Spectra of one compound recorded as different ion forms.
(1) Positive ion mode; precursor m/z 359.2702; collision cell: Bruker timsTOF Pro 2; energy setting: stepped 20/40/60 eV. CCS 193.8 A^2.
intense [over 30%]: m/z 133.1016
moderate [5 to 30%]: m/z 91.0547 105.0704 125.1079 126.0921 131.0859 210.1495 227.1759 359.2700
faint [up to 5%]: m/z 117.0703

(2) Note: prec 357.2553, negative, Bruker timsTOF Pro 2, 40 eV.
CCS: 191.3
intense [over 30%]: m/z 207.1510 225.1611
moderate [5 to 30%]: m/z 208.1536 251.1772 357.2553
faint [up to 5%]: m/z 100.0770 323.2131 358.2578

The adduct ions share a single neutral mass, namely 358.2629 from 359.2702 as [M+H]+, 358.2626 from 357.2553 as [M-H]-.
Formula	C22H34N2O2
Fragments	from the [M+H]+ precursor, 227.1759 C12H23N2O2+; 133.1016 C10H13+; 131.0859 C10H11+; 126.0921 C7H12NO+; 105.0704 C8H9+
Smiles	Cc1cccc(C)c1C(C)NC(=O)C1CCC(NC(=O)C(C)(C)C)CC1
